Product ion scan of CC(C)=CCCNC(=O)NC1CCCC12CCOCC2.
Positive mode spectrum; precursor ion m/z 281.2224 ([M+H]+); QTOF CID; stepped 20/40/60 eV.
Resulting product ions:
67.055,0.07 = C5H7+; 77.039,0.13 = C6H5+; 79.055,0.15 = C6H7+; 83.086,0.45 = C6H11+; 91.055,0.09 = C7H7+; 93.071,0.27 = C7H9+; 95.086,1.00 = C7H11+; 100.113,0.70 = C6H14N+; 109.102,0.06 = C8H13+; 121.102,0.18 = C9H13+; 126.092,0.07 = C7H12NO+; 139.112,0.43 = C9H15O+; 143.118,0.04 = C7H15N2O+; 156.139,0.61 = C9H18NO+; 182.118,0.07 = C10H16NO2+; 281.223,0.26 = C16H29N2O2+
CCS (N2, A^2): 169.2
